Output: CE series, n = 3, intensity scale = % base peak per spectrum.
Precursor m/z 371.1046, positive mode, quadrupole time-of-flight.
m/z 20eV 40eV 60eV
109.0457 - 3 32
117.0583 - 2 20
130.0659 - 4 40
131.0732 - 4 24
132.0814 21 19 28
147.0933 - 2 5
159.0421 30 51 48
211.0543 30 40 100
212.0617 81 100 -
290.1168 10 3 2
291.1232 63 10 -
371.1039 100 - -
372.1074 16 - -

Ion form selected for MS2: [M+H]+. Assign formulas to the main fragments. 291.1232 C17H16F3N+; 212.0617 C9H12N2O2S+; 159.0421 C8H6F3+; 131.0732 C9H9N+. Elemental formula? C17H17F3N2O2S. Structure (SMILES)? NS(=O)(=O)c1ccc2c(c1)N(Cc1ccccc1C(F)(F)F)CCC2. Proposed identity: 1-{[2-(trifluoromethyl)phenyl]methyl}-1,2,3,4-tetrahydroquinoline-7-sulfonamide.
